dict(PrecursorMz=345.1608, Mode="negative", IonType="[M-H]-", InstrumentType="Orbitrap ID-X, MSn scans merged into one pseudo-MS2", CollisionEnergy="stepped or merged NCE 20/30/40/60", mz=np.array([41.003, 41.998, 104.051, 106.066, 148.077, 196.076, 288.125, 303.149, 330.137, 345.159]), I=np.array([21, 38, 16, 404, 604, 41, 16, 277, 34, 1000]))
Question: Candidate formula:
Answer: C22H22N2O2
Question: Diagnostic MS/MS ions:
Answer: 41.998 = cyanate
Question: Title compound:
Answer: PLpro inhibitor
Question: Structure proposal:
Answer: CC(=O)Nc1ccc(C)c(C(=O)NC(C)c2cccc3ccccc23)c1
